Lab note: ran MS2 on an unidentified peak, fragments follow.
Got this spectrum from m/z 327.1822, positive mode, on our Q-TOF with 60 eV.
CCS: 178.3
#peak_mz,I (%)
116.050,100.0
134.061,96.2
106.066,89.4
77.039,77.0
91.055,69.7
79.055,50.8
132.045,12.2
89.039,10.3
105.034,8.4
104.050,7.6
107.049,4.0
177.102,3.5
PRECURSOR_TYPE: [M+H]+. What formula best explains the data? C18H22N4O2. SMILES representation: CNc1ccccc1C(=O)NCc1cccc(N2CCOCC2)n1.
